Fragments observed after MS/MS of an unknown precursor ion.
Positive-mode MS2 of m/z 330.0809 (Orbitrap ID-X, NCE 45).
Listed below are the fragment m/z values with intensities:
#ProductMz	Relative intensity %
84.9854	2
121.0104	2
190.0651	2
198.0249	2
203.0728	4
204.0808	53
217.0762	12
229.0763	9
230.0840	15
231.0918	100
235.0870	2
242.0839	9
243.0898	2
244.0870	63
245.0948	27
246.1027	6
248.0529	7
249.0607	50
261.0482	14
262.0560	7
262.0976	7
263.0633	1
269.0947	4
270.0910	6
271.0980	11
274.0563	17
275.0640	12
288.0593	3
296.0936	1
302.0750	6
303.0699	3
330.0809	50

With [M+H]+ as the ion type, we get M = 330.0809 - 1.0073 = 329.0736.
5 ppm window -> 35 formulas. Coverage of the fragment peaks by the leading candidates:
C18H11N5S +0.3 ppm, 96%
C10H12F5N5S +0.8 ppm, 95%
C16H13FN3O2P +2.1 ppm, 72%
C15H12FN5OS -3.1 ppm, 71%
C8H17FN5O4PS +4.1 ppm, 82%
Parsimony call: C18H11N5S (+0.3 ppm, RDBE 16) beats C10H12F5N5S, which covers the fragments equally but needs more heteroatom kinds.
Candidate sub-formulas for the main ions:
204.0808 C15H10N+, loss of C3H2N4S
203.0728 C15H9N+, loss of C3H3N4S
Substructures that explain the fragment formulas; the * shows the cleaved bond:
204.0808 *c1cc(-c2ccccc2)nc2ccccc12
203.0728 *c1cc(-c2ccccc2)nc2ccccc12
The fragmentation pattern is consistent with c1ccc(-c2cc(-c3nn4cnnc4s3)c3ccccc3n2)cc1, formula C18H11N5S.
